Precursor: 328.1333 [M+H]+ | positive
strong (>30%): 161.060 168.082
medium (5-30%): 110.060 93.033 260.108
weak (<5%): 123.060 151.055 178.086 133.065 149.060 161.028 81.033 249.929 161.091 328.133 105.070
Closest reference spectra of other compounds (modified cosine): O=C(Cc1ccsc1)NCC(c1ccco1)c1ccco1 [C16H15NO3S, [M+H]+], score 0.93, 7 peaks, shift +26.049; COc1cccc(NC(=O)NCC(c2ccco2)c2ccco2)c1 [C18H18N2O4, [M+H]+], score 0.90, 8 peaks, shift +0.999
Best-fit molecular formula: C19H18FNO3
What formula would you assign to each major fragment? 260.108 C15H15FNO2+; 168.082 C9H11FNO+; 161.060 C10H9O2+; 110.060 C6H8NO+; 93.033 C6H5O+
Total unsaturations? 11
Predicted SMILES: O=C(CCc1ccccc1F)NCC(c1ccco1)c1ccco1
MS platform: Orbitrap ID-X
Energy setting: NCE 20%
